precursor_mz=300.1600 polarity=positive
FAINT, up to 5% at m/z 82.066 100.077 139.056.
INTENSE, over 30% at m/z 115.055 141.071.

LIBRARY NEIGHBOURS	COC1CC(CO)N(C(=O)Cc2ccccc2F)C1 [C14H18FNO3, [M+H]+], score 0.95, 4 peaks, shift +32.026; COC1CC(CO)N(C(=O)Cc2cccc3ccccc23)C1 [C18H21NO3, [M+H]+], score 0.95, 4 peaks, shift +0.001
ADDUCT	[M+H]+
NEUTRAL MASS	299.1521
FORMULA	C18H21NO3
GROUPS	amide; alcohol; methoxy; benzene ring; pyrrolidine
SMILES	COC1CC(CO)N(C(=O)Cc2ccc3ccccc3c2)C1
INSTRUMENT	Bruker timsTOF Pro 2
COLLISION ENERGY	60 eV
